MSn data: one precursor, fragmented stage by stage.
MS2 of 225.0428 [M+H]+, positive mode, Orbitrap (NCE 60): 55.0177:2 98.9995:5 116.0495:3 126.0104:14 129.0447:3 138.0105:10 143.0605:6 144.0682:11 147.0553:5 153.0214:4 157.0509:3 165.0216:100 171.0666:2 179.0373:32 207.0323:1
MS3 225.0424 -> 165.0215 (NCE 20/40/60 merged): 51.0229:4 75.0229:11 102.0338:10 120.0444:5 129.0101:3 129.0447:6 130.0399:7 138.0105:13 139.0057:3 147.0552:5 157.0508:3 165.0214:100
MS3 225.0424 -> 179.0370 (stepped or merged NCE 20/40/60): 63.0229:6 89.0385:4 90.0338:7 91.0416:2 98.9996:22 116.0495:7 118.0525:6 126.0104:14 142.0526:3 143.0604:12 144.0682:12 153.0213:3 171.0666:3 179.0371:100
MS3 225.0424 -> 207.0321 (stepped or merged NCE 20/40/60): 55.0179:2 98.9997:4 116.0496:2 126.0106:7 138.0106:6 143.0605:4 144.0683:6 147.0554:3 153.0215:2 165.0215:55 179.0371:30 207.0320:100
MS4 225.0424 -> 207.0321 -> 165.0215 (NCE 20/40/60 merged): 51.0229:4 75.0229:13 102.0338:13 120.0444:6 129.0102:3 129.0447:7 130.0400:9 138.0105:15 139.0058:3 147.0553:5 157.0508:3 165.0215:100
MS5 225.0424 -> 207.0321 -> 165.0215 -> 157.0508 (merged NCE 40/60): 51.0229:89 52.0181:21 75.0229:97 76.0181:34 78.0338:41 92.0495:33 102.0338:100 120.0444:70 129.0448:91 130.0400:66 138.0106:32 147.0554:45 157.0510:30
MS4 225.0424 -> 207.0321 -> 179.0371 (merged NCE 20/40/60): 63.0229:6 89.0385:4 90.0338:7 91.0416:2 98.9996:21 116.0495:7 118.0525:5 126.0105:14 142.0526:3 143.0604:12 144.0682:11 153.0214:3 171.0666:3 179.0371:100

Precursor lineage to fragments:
C10H10ClN2O2+ -(C2H4O2)-> C8H6ClN2+
C10H10ClN2O2+ -(CH2O2)-> C9H8ClN2+
C10H10ClN2O2+ -(H2O)-> C10H8ClN2O+ -(C2H2O)-> C8H6ClN2+
C10H10ClN2O2+ -(H2O)-> C10H8ClN2O+ -(CO)-> C9H8ClN2+
Formula: C10H9ClN2O2
Smiles: O=C(O)CCc1nc2c(Cl)cccc2[nH]1
